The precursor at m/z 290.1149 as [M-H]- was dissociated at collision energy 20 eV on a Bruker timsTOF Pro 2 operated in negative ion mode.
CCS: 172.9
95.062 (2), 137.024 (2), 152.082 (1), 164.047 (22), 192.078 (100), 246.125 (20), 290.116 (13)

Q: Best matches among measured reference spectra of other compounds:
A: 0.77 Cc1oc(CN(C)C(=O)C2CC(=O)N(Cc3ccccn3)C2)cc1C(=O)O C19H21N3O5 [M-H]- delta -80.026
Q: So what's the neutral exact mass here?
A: 291.1219
Q: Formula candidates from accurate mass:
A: C14H17N3O4 (+0.9 ppm), C9H20F3N3O2S (-2.3 ppm), C14H18ClN5 (-10.0 ppm); 24 CHNOPSFCl formulas within 10 ppm
Q: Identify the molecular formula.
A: C14H17N3O4
Q: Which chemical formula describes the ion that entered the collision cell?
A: C14H16N3O4-
Q: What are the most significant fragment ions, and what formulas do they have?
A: 246.125 C13H16N3O2-
Q: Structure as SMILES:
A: CCn1cc(C(=O)N(C)Cc2cc(C(=O)O)c(C)o2)cn1
Q: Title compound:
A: 5-{[1-(1-ethyl-1H-pyrazol-4-yl)-N-methylformamido]methyl}-2-methylfuran-3-carboxylic acid
